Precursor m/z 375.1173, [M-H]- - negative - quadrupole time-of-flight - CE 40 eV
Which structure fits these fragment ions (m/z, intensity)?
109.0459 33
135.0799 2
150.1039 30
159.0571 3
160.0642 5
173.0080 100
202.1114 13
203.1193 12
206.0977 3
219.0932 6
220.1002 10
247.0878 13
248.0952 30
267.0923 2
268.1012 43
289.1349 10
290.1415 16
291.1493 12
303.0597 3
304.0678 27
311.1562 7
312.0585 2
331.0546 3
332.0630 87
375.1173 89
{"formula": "C19H21FN2O3S", "smiles": "CCCN1C(=O)CCc2cc(NS(=O)(=O)c3c(C)cccc3F)ccc21"}
